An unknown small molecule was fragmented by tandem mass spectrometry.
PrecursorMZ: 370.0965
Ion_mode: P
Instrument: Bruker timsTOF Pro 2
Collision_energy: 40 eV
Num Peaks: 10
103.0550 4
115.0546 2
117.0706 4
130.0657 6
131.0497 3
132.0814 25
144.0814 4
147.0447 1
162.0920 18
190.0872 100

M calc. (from [M+H]+): 370.0965 - 1.0073 = 369.0892 Da
Accurate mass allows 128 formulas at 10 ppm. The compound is C19H16ClN3O3 (+3.3 ppm, 13 rings plus double bonds).
Peak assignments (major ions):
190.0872 C11H12NO2+, loss of C8H5ClN2O
162.0920 C10H12NO+, loss of C9H5ClN2O2
132.0814 C9H10N+, loss of C10H7ClN2O3
130.0657 C9H8N+, loss of C10H9ClN2O3
103.0550 C8H7+, loss of C11H10ClN3O3
Substructure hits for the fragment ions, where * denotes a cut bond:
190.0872 *CN1Cc2ccccc2C(C(=O)O)C1
162.0920 *C(=O)C1CN(*)Cc2ccccc21
132.0814 *C1CN(*)Cc2ccccc21
130.0657 *C1CN(*)Cc2ccccc21
Assigned: 2-{[3-(3-chlorophenyl)-1,2,4-oxadiazol-5-yl]methyl}-1,2,3,4-tetrahydroisoquinoline-4-carboxylic acid / C19H16ClN3O3 / O=C(O)C1CN(Cc2nc(-c3cccc(Cl)c3)no2)Cc2ccccc21
